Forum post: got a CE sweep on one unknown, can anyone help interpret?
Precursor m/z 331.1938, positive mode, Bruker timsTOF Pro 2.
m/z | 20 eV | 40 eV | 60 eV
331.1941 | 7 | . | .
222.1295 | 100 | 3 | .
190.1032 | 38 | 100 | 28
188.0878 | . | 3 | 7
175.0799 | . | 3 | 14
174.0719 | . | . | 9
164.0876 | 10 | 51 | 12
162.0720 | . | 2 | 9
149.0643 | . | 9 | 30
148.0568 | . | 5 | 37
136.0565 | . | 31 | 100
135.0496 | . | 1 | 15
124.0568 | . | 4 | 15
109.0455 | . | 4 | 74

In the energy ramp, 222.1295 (C13H17FNO+) starts as the base peak and 136.0565 (C8H7FN+) ends as it.
What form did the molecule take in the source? [M+H]+. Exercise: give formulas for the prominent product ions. 222.1295 C13H17FNO+; 190.1032 C12H13FN+; 175.0799 C11H10FN+; 164.0876 C10H11FN+; 149.0643 C9H8FN+; 148.0568 C9H7FN+; 136.0565 C8H7FN+; 135.0496 C8H6FN+. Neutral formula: C18H23FN4O. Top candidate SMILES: COC1CCN(c2ccc(F)cc2CN(C)c2ncccn2)CC1.
